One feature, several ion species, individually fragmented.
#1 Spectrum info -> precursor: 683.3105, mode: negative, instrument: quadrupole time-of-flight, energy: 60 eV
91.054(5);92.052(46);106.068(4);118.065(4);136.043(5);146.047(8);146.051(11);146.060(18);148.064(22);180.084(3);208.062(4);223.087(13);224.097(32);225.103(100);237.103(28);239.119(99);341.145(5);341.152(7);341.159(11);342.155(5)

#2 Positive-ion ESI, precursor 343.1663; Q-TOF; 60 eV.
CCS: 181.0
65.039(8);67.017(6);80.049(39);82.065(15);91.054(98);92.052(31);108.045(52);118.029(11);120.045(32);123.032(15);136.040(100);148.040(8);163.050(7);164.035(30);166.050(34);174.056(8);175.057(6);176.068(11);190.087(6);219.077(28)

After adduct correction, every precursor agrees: 342.1589 from 683.3105 as [2M-H]-; 342.1590 from 343.1663 as [M+H]+.
1. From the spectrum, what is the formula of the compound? C19H22N2O4
2. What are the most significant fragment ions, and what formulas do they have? from the [M+H]+ precursor, 166.050 C8H8NO3+; 136.040 C7H6NO2+; 108.045 C6H6NO+; 91.054 C7H7+; 80.049 C5H6N+
3. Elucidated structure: Cc1ncc(C(=O)O)cc1C(=O)N(Cc1ccccc1)CC(C)(C)O
